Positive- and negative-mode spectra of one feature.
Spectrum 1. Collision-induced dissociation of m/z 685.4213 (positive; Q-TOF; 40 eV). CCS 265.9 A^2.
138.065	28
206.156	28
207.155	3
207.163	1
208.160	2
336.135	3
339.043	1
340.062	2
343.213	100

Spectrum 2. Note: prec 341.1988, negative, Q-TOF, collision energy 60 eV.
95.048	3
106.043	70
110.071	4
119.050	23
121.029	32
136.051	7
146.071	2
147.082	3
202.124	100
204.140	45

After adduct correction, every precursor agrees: 342.2070 from 685.4213 as [2M+H]+, 342.2061 from 341.1988 as [M-H]-.
Formula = C19H26N4O2
Fragments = from the [2M+H]+ precursor, 343.213 C19H27N4O2+; 138.065 C6H8N3O+
Smiles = Cc1cc(NC(=O)N2CCC(CCc3ccc(O)cc3)CC2)n(C)n1
